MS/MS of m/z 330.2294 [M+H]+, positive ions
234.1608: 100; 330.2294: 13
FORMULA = C18H27N5O
SMILES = CCCc1cc(C(=O)N2CCCCC2Cn2nc(C)cc2C)[nH]n1
NAME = 2-[(3,5-dimethyl-1H-pyrazol-1-yl)methyl]-1-(3-propyl-1H-pyrazole-5-carbonyl)piperidine
INSTRUMENT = Bruker timsTOF Pro 2
COLLISION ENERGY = 20 eV
CCS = 185.2
